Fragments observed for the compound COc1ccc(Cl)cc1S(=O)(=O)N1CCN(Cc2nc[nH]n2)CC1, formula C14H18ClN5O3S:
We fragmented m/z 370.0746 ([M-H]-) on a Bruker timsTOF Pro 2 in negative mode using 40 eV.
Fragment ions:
strong (>30%): 125.988 126.996 [C6H4ClO-] 141.983 289.043 [C11H14ClN2O3S-]
medium (5-30%): 111.001 [C6H4Cl-] 189.949 190.958 [C6H4ClO3S-] 204.973 [C7H6ClO3S-] 219.984 [C7H7ClNO3S-] 370.078 [C14H17ClN5O3S-]
weak (<5%): 141.010 174.963 [C6H4ClO2S-]
